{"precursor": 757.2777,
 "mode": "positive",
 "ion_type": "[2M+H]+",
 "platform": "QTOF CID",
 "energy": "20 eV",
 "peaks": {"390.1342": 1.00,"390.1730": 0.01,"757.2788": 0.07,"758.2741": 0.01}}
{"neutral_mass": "378.1346", "formula": "C19H23ClN2O4"}
